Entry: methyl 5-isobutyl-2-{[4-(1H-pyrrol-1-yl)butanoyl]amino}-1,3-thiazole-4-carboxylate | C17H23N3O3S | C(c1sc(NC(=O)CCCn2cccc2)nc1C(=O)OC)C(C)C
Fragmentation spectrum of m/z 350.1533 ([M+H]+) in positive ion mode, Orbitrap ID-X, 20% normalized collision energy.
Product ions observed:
136.0757:262 183.0588:50 201.0693:504 215.0850:999 318.1272:612 350.1525:165
